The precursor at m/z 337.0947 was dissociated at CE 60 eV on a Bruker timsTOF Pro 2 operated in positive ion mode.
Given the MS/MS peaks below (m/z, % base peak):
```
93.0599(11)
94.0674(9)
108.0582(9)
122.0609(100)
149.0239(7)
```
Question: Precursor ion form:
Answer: [M+H]+
Question: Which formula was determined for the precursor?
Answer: C16H18ClN2O4+
Question: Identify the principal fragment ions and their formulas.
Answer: 149.0239 C8H5O3+; 122.0609 C7H8NO+
Question: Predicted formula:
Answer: C16H17ClN2O4
Question: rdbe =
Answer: 9
Question: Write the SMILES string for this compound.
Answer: COc1ccc(C(NC(=O)c2ccc(C)n2C)C(=O)O)cc1Cl
Question: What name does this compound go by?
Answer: 2-(3-chloro-4-methoxyphenyl)-2-[(1,5-dimethyl-1H-pyrrol-2-yl)formamido]acetic acid
